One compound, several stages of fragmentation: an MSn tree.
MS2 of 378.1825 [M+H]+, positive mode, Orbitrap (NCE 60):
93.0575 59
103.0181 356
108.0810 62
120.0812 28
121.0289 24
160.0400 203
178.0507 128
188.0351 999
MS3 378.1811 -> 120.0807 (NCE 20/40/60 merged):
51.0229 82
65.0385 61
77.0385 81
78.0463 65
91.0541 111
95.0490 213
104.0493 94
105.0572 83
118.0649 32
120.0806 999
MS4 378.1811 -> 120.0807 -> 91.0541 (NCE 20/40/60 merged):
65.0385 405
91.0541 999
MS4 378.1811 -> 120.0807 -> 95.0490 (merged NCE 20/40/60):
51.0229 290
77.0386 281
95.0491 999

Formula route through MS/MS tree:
C22H24N3O3+ -(C14H14N2O3)-> C8H10N+ -(CH3N)-> C7H7+
FORMULA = C22H23N3O3
SMILES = CN1C(=O)c2ccc(C(=O)N3CCC(N(C)c4ccccc4)CC3)cc2C1=O
